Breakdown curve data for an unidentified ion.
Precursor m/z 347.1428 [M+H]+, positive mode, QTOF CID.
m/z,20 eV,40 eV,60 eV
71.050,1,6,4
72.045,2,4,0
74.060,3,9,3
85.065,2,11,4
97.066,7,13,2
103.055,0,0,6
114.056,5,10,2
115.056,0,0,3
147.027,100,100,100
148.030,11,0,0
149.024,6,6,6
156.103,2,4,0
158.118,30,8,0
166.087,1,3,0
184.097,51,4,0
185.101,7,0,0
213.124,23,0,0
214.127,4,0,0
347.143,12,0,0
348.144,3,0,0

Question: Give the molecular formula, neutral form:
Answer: C18H22N2O3S
Question: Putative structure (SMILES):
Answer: O=C(NCc1csc2ccccc12)N1CCOC(C2CCCO2)C1
